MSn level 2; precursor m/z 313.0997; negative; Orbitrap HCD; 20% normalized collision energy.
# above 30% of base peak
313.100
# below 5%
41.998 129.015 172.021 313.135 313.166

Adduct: [M-H]-
Formula: C14H16F2N2O4
Smiles: O=C(NCCC(=O)N1CCOCC1)c1c(F)ccc(O)c1F
